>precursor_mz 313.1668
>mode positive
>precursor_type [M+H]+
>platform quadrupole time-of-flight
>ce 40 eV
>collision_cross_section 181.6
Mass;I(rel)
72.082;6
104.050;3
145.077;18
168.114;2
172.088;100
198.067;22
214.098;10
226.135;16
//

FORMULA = C17H20N4O2
SMILES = CCCC(NC(C)=O)C(=O)Nc1cnc(-c2ccccc2)nc1
